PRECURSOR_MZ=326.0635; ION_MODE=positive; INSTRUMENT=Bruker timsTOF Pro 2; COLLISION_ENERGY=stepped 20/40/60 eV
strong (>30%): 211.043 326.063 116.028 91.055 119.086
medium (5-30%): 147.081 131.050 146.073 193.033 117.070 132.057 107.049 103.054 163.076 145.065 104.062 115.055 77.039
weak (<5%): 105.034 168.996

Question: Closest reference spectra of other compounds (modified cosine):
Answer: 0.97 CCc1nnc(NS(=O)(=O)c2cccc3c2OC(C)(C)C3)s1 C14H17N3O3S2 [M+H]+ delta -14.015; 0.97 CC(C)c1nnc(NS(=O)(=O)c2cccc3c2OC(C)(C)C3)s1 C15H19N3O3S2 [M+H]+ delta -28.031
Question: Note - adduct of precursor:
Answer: [M+H]+
Question: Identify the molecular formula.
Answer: C13H15N3O3S2
Question: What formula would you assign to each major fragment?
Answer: 211.043 C10H11O3S+; 116.028 C3H6N3S+; 91.055 C7H7+
Question: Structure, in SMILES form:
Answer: s1c(C)nnc1NS(=O)(=O)c1cccc2c1OC(C)(C)C2
Question: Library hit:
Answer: 2,2-dimethyl-N-(5-methyl-1,3,4-thiadiazol-2-yl)-2,3-dihydro-1-benzofuran-7-sulfonamide
